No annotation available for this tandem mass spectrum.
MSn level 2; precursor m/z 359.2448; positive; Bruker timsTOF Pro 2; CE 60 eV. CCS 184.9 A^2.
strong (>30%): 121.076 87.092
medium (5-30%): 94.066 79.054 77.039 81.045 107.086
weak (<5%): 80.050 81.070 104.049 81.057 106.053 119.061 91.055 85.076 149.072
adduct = [M+H]+
formula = C20H30N4O2
smiles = O=C(CCC1CCCC1)N1CCN(C(=O)C2CCc3cn[nH]c3C2)CC1
